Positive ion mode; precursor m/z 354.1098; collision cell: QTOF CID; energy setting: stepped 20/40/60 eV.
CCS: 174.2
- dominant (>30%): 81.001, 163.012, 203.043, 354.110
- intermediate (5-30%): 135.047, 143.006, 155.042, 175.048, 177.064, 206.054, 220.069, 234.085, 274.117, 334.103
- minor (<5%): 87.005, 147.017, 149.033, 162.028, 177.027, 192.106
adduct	[M+H]+
formula	C13H18F3N3O3S
rdbe	5
groups	amide, pyrazole, trifluoromethyl
smiles	CC(CCS(C)(=O)=O)NC(=O)c1cc(C(F)(F)F)nn1C1CC1
